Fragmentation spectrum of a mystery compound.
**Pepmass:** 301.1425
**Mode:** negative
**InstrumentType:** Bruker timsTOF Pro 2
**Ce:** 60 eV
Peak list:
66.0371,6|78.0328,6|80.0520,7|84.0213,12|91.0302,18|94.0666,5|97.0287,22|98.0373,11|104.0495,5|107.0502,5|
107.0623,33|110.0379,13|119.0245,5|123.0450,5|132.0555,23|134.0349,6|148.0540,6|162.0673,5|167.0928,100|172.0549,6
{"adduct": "[M-H]-", "precursor_ion": "C14H17N6O2-", "formula": "C14H18N6O2", "smiles": "CNc1ccc(C(=O)N2CCCCC2c2nc(=O)[nH][nH]2)cn1"}
